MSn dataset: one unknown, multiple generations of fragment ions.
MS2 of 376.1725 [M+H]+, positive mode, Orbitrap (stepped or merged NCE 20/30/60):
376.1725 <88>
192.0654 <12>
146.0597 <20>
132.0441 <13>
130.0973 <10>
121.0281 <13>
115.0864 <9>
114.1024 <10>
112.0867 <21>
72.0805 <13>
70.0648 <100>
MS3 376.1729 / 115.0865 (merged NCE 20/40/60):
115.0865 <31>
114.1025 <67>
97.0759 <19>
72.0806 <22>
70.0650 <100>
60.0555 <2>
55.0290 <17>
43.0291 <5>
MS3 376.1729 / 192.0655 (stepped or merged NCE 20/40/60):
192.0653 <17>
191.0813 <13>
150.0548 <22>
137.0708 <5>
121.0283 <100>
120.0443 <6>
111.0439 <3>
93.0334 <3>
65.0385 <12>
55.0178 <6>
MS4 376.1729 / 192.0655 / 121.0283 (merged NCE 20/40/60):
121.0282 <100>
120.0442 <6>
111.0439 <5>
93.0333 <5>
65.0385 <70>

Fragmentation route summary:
C16H22N7O4+, minus C11H11N5O3 gives C5H11N2O+
Deduce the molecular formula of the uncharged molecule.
C16H21N7O4
Assigned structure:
C(N)(N)=NCCCC(NC(=O)CCn1nnc2ccccc2c1=O)C(=O)O
